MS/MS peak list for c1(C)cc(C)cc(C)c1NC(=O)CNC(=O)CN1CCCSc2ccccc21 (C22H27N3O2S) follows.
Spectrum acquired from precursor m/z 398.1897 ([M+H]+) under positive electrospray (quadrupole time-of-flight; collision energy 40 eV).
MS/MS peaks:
major, 30-100%: 144.0811 [C10H10N+],150.0376 [C8H8NS+],178.0690 [C10H12NS+]
moderate, 5-30%: 136.0217 [C7H6NS+],180.0658
minor, 0-5%: 136.1122 [C9H14N+],152.0348,163.0455 [C9H9NS+]
CCS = 203.1
